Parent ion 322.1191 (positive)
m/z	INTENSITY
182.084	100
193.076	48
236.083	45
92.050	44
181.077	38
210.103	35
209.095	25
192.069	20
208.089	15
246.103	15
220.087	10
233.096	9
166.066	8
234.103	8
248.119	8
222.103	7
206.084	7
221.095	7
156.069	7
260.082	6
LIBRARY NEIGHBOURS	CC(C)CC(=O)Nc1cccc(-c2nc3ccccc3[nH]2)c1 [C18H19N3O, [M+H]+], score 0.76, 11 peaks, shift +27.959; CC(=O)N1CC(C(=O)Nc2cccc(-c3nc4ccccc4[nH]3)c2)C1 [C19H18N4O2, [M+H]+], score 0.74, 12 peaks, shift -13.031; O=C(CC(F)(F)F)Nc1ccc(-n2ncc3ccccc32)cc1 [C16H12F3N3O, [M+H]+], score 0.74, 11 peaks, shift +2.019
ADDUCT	[M+H]+
FORMULA	C18H15N3O3
SMILES	O=C(O)C1CC1C(=O)Nc1cccc(-c2nc3ccccc3[nH]2)c1
INSTRUMENT	Bruker timsTOF Pro 2
COLLISION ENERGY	60 eV
CCS	179.5
